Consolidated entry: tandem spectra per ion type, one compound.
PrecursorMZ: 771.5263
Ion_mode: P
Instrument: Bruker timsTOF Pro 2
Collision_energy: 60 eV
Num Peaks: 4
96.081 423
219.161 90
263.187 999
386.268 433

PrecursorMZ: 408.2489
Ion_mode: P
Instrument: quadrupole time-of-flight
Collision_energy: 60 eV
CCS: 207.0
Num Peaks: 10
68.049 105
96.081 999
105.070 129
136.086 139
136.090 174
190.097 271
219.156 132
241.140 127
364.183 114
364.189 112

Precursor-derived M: 385.2595 from 771.5263 as [2M+H]+; 385.2597 from 408.2489 as [M+Na]+.
So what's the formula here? C20H31N7O
Annotated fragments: from the [M+Na]+ precursor, 364.183 C17H23N7NaO+, 219.156 C10H20N4Na+, 190.097 C10H12N3O+, 136.086 C7H10N3+, 96.081 C6H10N+
Structure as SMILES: Cn1c(CN2CCCC(n3ncc(N(C)C(C)C)cc3=O)C2)nnc1C1CC1
